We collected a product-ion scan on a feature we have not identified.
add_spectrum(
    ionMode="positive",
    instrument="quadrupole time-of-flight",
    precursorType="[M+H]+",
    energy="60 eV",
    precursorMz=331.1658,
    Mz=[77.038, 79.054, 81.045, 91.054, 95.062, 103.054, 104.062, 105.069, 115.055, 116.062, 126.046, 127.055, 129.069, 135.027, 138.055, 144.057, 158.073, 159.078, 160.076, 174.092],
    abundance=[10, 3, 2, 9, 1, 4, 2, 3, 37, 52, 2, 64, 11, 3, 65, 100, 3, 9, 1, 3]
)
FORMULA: C18H22N2O4
RDBE: 9
GROUPS: amide; alcohol; methoxy; benzene ring; pyrrolidine
SMILES: COc1cccc(C2CC(O)CN2C(=O)c2cc(C(C)C)on2)c1
NAME: 5-(3-methoxyphenyl)-1-[5-(propan-2-yl)-1,2-oxazole-3-carbonyl]pyrrolidin-3-ol
